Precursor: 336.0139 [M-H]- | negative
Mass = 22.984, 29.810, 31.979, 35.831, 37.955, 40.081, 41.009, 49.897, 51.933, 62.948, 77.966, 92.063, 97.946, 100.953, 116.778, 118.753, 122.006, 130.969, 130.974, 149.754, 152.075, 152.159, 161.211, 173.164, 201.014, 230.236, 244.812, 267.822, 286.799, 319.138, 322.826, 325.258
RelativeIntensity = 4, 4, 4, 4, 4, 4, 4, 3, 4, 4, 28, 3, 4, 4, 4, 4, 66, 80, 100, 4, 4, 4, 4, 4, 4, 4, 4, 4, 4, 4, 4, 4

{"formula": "C12H16ClNO4S2", "fragments": "130.974 C5H4ClS-; 130.969 C3HNO3S-; 92.063 C7H8-; 77.966 NO2S-", "smiles": "Cc1cc(S(=O)(=O)N2CC(C(=O)O)CCC2C)sc1Cl", "instrument": "Bruker timsTOF Pro 2", "collision_energy": "60 eV", "ccs": "177.2"}
